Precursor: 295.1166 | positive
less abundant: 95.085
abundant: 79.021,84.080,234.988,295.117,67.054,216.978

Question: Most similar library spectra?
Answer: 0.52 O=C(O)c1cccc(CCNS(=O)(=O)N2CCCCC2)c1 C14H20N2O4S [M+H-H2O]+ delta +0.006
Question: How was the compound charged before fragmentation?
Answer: [M+H-H2O]+
Question: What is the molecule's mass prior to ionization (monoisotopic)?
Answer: 312.1198
Question: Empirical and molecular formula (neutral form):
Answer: C14H15F3N4O
Question: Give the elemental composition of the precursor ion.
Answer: C14H14F3N4+
Question: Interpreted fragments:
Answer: 84.080 C5H10N+, 67.054 C5H7+
Question: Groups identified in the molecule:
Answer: amide; primary amine; pyridine; imidazole; trifluoromethyl
Question: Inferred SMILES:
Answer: FC(F)(F)c1cn2cccc(C(=O)NCC(N)C3CC3)c2n1
Question: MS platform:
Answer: Orbitrap ID-X
Question: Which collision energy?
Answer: 30% (normalized)
